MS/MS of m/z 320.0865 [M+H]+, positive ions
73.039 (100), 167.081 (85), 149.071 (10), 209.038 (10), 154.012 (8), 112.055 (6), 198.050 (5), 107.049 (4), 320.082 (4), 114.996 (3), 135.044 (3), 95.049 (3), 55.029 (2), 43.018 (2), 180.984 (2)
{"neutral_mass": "319.0791", "candidate_formulas": "C7H16ClF2N7OS (-0.4 ppm), C15H14FN3O2S (+0.5 ppm), C10H9F4N7O (-3.9 ppm), C8H17ClF2N5O2P (+4.9 ppm); 31 CHNOPSFCl formulas within 5 ppm", "formula": "C15H14FN3O2S", "rdbe": "10", "smiles": "O=C(COc1ccccc1)NNC(=S)Nc1ccc(F)cc1", "instrument": "Orbitrap ID-X", "collision_energy": "20% (normalized)"}
